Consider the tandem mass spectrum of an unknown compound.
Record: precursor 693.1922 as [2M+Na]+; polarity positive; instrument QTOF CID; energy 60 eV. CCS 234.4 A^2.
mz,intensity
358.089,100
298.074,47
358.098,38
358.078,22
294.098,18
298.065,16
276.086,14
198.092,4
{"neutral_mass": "335.1005", "precursor_ion": "C32H34N2NaO14+", "fragments": "358.089 C16H17NNaO7+; 294.098 C14H16NO6+; 276.086 C14H14NO5+", "formula": "C16H17NO7", "rdbe": "9", "groups": "ester, amide, alcohol, benzene ring", "smiles": "CC(=O)OCC(CO)NC(=O)COc1ccc2ccc(=O)oc2c1"}
